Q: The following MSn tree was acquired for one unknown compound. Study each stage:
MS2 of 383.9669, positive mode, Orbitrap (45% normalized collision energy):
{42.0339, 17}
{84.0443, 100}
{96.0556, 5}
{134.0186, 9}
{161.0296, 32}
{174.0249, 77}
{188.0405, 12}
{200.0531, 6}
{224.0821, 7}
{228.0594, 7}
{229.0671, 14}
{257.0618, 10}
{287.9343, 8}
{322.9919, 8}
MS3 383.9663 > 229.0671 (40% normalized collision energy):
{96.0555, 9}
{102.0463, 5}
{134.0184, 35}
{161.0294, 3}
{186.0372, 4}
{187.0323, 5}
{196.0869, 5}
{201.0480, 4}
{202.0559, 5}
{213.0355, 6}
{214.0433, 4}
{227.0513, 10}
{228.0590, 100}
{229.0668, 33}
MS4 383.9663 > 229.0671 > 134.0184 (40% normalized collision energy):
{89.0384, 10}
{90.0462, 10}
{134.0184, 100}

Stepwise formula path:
C13H11IN3OS+ -(CIO)-> C12H11N3S+
1. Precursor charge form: [M+H]+
2. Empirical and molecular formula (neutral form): C13H10IN3OS
3. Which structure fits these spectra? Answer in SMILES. CC1=NN(c2nc(-c3ccc(I)cc3)cs2)C(=O)C1
